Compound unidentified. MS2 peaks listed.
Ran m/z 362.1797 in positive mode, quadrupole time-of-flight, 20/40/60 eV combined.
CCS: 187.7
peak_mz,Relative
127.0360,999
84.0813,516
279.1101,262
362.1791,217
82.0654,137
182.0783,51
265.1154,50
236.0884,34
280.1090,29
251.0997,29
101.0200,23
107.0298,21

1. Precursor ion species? [M+H]+
2. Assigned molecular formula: C18H21F2N5O
3. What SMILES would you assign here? n1nn(C2CCNCC2)cc1C(=O)N(Cc1ccc(F)cc1F)C1CC1
